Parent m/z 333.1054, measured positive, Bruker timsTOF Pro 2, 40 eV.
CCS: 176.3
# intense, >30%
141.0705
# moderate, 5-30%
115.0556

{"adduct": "[M+H]+", "candidate_formulas": "C20H16N2OS (-0.6 ppm), C9H21N2O9P (-1.0 ppm), C10H21ClN2O8 (-1.6 ppm), C15H19F2O4P (-2.3 ppm), C11H16N4O8 (+3.9 ppm); 81 CHNOPSFCl formulas within 10 ppm", "formula": "C20H16N2OS", "fragments": "141.0705 C11H9+", "groups": "thioether, benzene ring", "smiles": "c12ccccc1cccc2CSc1nnc(Cc2ccccc2)o1"}
